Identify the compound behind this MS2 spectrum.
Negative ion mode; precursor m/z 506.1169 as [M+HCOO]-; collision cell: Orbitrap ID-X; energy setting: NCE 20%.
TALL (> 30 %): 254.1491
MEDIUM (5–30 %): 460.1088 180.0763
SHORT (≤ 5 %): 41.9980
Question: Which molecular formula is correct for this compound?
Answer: C19H25ClFN3O5S
Question: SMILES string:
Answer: CCC(C)C(NC(=O)OC(C)(C)C)c1nnc(S(=O)(=O)Cc2c(F)cccc2Cl)o1
